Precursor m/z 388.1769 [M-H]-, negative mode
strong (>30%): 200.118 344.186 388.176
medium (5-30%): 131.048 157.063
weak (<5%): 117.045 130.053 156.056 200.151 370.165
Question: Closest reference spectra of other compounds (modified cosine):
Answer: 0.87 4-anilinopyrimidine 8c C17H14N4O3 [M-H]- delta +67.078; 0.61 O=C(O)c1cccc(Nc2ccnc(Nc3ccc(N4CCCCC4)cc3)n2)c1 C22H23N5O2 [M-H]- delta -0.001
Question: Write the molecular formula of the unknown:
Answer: C22H23N5O2
Question: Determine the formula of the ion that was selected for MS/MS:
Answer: C22H22N5O2-
Question: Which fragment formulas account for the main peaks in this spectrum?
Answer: 370.165 C22H20N5O-; 344.186 C21H22N5-
Question: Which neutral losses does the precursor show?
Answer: H2O (water) to 370.165, CO2 (carbon dioxide) to 344.186
Question: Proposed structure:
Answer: n1ccc(Nc2ccccc2C(=O)O)nc1Nc1ccc(N2CCCCC2)cc1
Question: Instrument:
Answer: Orbitrap ID-X
Question: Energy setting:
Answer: stepped or merged NCE 20/30/60
